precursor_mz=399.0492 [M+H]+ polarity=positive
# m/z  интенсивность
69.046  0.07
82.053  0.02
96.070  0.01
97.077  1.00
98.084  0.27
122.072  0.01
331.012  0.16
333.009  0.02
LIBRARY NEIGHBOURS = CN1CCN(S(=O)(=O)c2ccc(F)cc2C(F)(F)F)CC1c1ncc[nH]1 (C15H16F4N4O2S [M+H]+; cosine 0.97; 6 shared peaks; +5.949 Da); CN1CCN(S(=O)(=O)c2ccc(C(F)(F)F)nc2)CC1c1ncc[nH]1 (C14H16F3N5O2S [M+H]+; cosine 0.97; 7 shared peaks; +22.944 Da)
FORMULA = C15H19BrN4O2S
FRAGMENTS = 331.012 C12H16BrN2O2S+; 98.084 C5H10N2+; 97.077 C5H9N2+
SMILES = Cc1c(Br)cccc1S(=O)(=O)N1CCN(C)C(c2ncc[nH]2)C1
NAME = 4-(3-bromo-2-methylbenzenesulfonyl)-2-(1H-imidazol-2-yl)-1-methylpiperazine
INSTRUMENT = Bruker timsTOF Pro 2
COLLISION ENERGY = 40 eV
CCS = 179.3
